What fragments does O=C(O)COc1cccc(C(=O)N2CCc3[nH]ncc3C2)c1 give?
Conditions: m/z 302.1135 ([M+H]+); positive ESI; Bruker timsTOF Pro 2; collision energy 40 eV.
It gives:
big peaks (above 30% of base peak): [151.039 / 179.035]
mid-size peaks (5-30%): [77.039 / 93.034 / 105.034 / 109.029 / 121.028]
small peaks (below 5%): [65.039 / 81.034 / 92.026 / 95.050 / 95.060 / 107.061 / 133.029]
Ion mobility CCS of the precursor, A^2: 170.5
